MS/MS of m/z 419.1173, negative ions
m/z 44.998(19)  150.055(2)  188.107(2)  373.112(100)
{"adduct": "[M+HCOO]-", "formula": "C20H20ClFN2O2", "fragments": "373.112 C20H19ClFN2O2-", "rdbe": "11", "groups": "amide, benzene ring, aryl fluoride, aryl chloride", "smiles": "CC(=O)Nc1ccc(C2(C(=O)NCc3ccc(F)c(Cl)c3)CCC2)cc1", "name": "N-[(3-CHLORO-4-FLUOROPHENYL)METHYL]-1-(4-ACETAMIDOPHENYL)CYCLOBUTANE-1-CARBOXAMIDE", "instrument": "Orbitrap ID-X", "collision_energy": "20% (normalized)"}
